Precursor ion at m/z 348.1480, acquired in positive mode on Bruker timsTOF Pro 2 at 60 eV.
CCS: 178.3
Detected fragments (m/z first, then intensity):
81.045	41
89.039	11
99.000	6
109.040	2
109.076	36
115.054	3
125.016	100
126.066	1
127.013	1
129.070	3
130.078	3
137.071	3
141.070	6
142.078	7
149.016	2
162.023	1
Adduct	[M+H]+
Formula	C18H22ClN3O2
Smiles	CCn1cc(CC(=O)NC2(Cc3ccc(Cl)cc3)CCOC2)cn1
